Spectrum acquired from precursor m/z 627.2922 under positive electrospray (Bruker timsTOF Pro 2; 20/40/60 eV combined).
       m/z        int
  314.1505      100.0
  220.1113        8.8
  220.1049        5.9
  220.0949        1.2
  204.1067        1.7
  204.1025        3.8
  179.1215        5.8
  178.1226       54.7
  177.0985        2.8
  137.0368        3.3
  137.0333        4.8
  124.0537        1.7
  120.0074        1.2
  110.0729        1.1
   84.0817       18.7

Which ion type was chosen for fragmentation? [2M+H]+
Neutral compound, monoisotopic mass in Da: 313.1426
What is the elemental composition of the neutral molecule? C17H19N3O3
Annotated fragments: 314.1505 C17H20N3O3+; 204.1025 C12H14NO2+; 178.1226 C11H16NO+; 137.0333 C6H5N2O2+; 84.0817 C5H10N+
Proposed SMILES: NC(=O)c1c[nH]c(C(=O)N2CCC(Oc3ccccc3)CC2)c1
